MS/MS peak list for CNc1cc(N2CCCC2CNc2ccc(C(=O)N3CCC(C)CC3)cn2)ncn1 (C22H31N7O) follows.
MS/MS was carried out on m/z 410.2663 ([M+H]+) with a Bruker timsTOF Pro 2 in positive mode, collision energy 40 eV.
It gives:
137.083: 6 (C6H9N4+), 163.098: 3 (C8H11N4+), 191.130: 100 (C10H15N4+), 311.162: 30 (C16H19N6O+)
